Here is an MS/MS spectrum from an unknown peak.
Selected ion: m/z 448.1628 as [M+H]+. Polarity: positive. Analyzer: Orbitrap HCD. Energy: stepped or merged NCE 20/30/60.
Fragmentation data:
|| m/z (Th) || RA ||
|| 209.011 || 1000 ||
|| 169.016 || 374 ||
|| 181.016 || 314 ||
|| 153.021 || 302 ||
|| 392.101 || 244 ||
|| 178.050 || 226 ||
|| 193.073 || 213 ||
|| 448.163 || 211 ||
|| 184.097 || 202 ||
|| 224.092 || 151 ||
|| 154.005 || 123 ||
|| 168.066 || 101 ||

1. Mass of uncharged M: 447.1561
2. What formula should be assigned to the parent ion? C22H27ClN3O5+
3. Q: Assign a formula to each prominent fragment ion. 392.101 C18H19ClN3O5+, 224.092 C11H14NO4+, 209.011 C9H6ClN2O2+, 184.097 C9H14NO3+, 181.016 C8H6ClN2O+, 178.050 C9H8NO3+, 169.016 C7H6ClN2O+, 153.021 C7H6ClN2+
4. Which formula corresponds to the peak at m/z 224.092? C11H14NO4+
5. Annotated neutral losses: C4H8 (butene) to 392.101
6. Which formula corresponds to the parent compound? C22H26ClN3O5
7. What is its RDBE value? 11
8. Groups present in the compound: amide; methoxy; benzene ring; pyrazole; aryl chloride
9. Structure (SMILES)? COc1cc(NC(=O)Cn2c3ccc(Cl)cc3c(=O)n2C(C)(C)C)cc(OC)c1OC
